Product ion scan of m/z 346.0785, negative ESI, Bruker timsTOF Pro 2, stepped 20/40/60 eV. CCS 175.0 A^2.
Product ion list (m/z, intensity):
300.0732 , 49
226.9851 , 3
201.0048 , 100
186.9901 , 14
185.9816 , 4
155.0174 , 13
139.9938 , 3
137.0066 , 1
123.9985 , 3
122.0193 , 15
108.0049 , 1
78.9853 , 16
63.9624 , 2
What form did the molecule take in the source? [M+HCOO]-
Annotation, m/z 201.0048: C8H9O2S2-
Provide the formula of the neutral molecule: C13H19NO3S2
Propose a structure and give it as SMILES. CS(=O)(=O)c1ccc(SCC(=O)NCC(C)C)cc1
Record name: 2-[(4-methanesulfonylphenyl)sulfanyl]-N-(2-methylpropyl)acetamide
